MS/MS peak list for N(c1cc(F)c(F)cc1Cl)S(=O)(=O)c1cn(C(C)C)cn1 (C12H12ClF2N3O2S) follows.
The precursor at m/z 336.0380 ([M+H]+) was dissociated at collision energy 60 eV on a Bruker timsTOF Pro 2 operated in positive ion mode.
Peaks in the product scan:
{"x": [67.0300,80.0503,87.0014,100.0123,101.0201,109.0769,127.0227,128.0318,130.9913,163.0000],
 "i": [3,3,7,3,7,12,5,4,22,100],
 "ann": ["","","C2H3N2S+","","","","","C6H4F2N+","C3H3N2O2S+",""]}
